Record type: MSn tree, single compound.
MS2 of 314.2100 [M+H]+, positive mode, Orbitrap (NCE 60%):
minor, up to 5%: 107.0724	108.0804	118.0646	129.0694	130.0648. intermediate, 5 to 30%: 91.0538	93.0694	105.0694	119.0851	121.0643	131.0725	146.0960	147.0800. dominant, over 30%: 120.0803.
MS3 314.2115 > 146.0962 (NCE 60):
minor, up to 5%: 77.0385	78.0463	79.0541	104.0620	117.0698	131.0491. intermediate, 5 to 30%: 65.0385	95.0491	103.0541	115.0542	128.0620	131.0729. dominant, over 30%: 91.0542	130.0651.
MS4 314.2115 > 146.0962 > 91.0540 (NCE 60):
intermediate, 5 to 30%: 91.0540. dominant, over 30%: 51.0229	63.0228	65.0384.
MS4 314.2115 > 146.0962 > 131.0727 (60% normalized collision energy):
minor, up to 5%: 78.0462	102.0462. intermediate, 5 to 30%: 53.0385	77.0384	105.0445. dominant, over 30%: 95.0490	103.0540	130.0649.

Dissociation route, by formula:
C20H28NO2+ -(C10H16O2)-> C10H12N+ -(C3H5N)-> C7H7+
C20H28NO2+ -(C10H16O2)-> C10H12N+ -(CH3)-> C9H9N+
Q: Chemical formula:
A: C20H27NO2
Q: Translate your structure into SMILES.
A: Cc1ccc(NCC(O)COc2cc(C)ccc2C(C)C)cc1
